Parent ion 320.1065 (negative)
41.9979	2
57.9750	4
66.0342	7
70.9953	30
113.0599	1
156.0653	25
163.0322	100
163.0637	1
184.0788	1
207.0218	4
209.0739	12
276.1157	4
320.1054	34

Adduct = [M-H]-
Neutral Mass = 321.1147
Candidate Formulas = C16H12FN7 (-0.1 ppm), C9H20N7O2PS (+0.3 ppm), C13H21F2N3S2 (-2.2 ppm), C15H19N3O3S (-2.9 ppm); 27 CHNOPSFCl formulas within 5 ppm
Formula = C15H19N3O3S
Fragments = 276.1157 C14H18N3OS-, 209.0739 C10H13N2OS-, 163.0322 C8H7N2S-, 156.0653 C7H10NO3-, 66.0342 C4H4N-
Groups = carboxylic acid, amide, thiazole
Smiles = Cc1nc(-n2cccc2)sc1C(=O)NC(CC(C)C)C(=O)O
Name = EiM08-09945
Instrument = Orbitrap ID-X
Collision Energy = 20% (normalized)
